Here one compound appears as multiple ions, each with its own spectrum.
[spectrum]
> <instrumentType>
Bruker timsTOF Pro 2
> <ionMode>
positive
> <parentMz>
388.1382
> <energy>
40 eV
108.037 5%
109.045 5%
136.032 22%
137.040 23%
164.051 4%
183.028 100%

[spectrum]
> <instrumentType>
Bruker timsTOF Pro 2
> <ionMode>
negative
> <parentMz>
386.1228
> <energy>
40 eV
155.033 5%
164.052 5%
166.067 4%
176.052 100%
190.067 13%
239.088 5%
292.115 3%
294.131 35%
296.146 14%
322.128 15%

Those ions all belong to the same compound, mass 387.1309 from 388.1382 as [M+H]+; 387.1301 from 386.1228 as [M-H]-.
1. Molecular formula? C21H22FNO3S
2. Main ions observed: from the [M+H]+ precursor, 183.028 C9H8FOS+; 137.040 C8H6FO+; 136.032 C8H5FO+; 109.045 C7H6F+; 108.037 C7H5F+
3. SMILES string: OC(=O)C1(c2ccccc2)CCN(C(=O)c2ccc(F)c(CSC)c2)CC1
4. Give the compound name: 1-{4-fluoro-3-[(methylsulfanyl)methyl]benzoyl}-4-phenylpiperidine-4-carboxylic acid
